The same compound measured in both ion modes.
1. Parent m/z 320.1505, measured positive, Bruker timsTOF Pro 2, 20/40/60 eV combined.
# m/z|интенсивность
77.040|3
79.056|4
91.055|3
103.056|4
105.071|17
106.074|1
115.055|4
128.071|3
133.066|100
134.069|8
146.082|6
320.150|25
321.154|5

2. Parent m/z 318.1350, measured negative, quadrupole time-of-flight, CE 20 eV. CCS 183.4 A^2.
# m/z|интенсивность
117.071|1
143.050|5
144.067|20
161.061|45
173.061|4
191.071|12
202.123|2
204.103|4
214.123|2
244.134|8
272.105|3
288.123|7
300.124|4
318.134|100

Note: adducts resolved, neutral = 319.1432 from 320.1505 as [M+H]+, 319.1423 from 318.1350 as [M-H]-.
1. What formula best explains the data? C17H21NO5
2. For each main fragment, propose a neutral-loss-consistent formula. from the [M+H]+ precursor, 146.082 C6H12NO3+; 133.066 C9H9O+; 115.055 C9H7+; 105.071 C8H9+; 103.056 C8H7+
3. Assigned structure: O=C(O)CC1CN(C(=O)CC2OCCc3ccccc32)CCO1
